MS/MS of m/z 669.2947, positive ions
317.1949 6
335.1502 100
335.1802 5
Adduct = [2M+H]+
Neutral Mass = 334.1430
Formula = C19H18N4O2
Fragments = 335.1502 C19H19N4O2+
Instrument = Bruker timsTOF Pro 2
Collision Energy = 40 eV
Ccs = 249.9
